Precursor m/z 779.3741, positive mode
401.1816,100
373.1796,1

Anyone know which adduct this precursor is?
[2M+Na]+
Assigned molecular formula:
C19H22N8O
Which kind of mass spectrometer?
Bruker timsTOF Pro 2
Which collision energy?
20 eV
CCS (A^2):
268.9
